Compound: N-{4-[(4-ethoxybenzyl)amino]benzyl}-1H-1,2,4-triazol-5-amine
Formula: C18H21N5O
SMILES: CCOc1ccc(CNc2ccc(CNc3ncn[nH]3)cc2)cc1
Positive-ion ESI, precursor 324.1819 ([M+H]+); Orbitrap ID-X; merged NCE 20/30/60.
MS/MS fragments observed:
high, > 30 %: m/z 107.0488 [C7H7O+]; 135.0800 [C9H11O+]; 240.1383 [C16H18NO+]
low, ≤ 5 %: m/z 106.0647 [C7H8N+]
